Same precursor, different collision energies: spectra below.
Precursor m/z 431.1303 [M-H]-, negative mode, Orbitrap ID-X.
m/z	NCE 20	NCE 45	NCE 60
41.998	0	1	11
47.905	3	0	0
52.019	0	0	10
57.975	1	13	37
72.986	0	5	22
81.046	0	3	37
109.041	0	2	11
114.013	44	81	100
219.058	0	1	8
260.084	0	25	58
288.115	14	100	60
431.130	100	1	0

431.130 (C19H20FN6O3S-) rules the low-energy spectrum, and 114.013 (C3H4N3S-) rules the high-energy one.
formula: C19H21FN6O3S
smiles: c1(CN2C(=O)NC3(CCN(CC(=O)Nc4nnc(C)s4)CC3)C2=O)ccc(F)cc1
